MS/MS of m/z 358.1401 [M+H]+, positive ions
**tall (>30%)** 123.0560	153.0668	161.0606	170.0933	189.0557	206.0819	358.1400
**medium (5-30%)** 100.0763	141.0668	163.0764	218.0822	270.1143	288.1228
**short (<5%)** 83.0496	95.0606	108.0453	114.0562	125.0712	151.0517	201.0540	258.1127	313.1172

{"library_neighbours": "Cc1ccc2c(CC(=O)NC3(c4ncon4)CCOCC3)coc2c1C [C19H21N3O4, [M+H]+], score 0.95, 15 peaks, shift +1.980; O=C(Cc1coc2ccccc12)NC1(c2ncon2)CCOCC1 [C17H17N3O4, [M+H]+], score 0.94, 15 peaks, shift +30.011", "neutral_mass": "357.1325", "formula": "C18H19N3O5", "precursor_ion": "C18H20N3O5+", "fragments": "170.0933 C7H12N3O2+; 161.0606 C10H9O2+; 153.0668 C7H9N2O2+", "name": "2-(6-methoxy-1-benzofuran-3-yl)-N-[4-(1,2,4-oxadiazol-3-yl)oxan-4-yl]acetamide", "smiles": "COc1ccc2c(CC(=O)NC3(c4ncon4)CCOCC3)coc2c1", "instrument": "Bruker timsTOF Pro 2", "collision_energy": "20 eV", "ccs": "177.9"}
